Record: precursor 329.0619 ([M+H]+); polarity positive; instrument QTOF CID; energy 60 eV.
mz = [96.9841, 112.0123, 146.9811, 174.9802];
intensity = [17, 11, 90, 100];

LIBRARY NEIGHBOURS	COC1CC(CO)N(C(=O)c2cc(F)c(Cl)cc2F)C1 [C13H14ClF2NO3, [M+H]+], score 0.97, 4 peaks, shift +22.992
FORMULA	C13H11ClF2N4O2
FRAGMENTS	146.9811 C6H2ClF2+
SMILES	O=C(NC1CCOC1c1ncn[nH]1)c1cc(F)c(F)cc1Cl
NAME	2-chloro-4,5-difluoro-N-[(2R,3S)-2-(1H-1,2,4-triazol-5-yl)oxolan-3-yl]benzamide
